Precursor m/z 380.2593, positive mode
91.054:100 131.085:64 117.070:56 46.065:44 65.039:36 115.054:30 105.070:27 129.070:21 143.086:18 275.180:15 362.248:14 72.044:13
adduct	[M+H-2H2O]+
candidate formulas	C26H33N5 (-1.1 ppm), C25H37NO4 (+2.2 ppm), C23H42FNS2 (-2.7 ppm), C19H39F2NO6 (-3.4 ppm); 17 CHNOPSFCl formulas within 5 ppm
formula	C25H37NO4
class	Lipids and lipid-like molecules > Fatty Acyls > Eicosanoids
smiles	CCNC(=O)CCCC=CCC1C(O)CC(O)C1C=CC(O)CCc1ccccc1
name	Bimatoprost
instrument	Orbitrap ID-X, MSn scans merged into one pseudo-MS2
collision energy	stepped or merged NCE 20/30/40/60
